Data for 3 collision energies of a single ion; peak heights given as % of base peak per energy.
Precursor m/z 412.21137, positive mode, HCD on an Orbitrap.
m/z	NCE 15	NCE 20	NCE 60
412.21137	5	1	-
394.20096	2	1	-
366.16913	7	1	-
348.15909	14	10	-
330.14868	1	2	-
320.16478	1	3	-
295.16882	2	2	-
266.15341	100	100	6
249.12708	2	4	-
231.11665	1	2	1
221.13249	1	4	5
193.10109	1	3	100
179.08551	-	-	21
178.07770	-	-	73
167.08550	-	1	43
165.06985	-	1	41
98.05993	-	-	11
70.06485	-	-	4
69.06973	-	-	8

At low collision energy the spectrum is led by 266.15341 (C18H20NO+); at high energy, 193.10109 (C15H13+) takes over.
{"adduct": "[M+H]+", "fragments": "348.15909 C22H22NO3+; 266.15341 C18H20NO+; 193.10109 C15H13+; 179.08551 C14H11+; 178.07770 C14H10+; 167.08550 C13H11+; 165.06985 C13H9+; 98.05993 C5H8NO+", "formula": "C24H29NO5", "name": "Sacubitril", "smiles": "CCOC(=O)C(C)CC(Cc1ccc(-c2ccccc2)cc1)NC(=O)CCC(=O)O"}
